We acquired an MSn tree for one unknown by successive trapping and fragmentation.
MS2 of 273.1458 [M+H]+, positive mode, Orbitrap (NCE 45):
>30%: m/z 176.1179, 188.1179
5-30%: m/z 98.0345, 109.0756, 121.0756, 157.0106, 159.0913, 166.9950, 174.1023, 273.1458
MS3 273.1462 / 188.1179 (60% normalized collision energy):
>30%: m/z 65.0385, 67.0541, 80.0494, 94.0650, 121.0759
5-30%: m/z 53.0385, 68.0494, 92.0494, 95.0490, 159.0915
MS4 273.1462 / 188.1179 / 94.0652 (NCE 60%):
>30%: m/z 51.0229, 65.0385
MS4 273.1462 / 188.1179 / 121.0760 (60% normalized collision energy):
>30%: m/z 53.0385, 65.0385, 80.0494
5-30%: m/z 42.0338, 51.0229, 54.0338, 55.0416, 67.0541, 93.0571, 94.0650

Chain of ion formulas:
C13H17N6O+, minus C2H3N3O gives C11H14N3+, minus C4H5N gives C7H9N2+
1. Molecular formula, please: C13H16N6O
2. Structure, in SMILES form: [nH]1nc(CNc2nc(C3CC3)nc3c2CCC3)[nH]c1=O
